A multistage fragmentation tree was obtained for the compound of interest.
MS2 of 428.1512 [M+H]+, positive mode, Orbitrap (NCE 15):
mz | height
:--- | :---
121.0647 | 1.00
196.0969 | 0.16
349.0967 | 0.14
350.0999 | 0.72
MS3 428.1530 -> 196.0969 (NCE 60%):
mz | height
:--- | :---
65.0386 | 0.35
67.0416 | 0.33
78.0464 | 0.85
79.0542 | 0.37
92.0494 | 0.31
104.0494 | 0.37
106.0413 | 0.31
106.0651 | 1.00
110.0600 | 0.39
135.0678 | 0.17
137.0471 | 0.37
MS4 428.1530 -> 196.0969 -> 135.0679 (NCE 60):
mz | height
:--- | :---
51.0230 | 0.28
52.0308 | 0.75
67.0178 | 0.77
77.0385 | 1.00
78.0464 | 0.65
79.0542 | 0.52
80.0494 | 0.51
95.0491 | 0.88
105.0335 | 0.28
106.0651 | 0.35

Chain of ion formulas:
C23H26NO5S+ -(C13H12O2S)-> C10H14NO3+ -(C2H5O2)-> C8H9NO+
formula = C23H25NO5S
smiles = COc1ccc(CN(C(=O)Cc2cccs2)c2cc(OC)c(OC)c(OC)c2)cc1
name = VII-31
